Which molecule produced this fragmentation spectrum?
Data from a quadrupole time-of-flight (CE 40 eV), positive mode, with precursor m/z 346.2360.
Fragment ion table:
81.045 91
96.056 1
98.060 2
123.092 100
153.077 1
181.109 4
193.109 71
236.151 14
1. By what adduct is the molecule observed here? [M+H]+
2. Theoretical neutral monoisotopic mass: 345.2277
3. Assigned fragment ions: 236.151 C11H18N5O+; 193.109 C9H13N4O+; 181.109 C8H13N4O+; 123.092 C7H11N2+; 81.045 C4H5N2+
4. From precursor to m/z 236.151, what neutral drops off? C6H10N2
5. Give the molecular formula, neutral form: C17H27N7O
6. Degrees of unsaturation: 8
7. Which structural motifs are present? amide, tertiary amine, imidazole
8. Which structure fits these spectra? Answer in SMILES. CC(C(=O)N1CCCN(Cc2nccn2C(C)C)CC1)n1cncn1
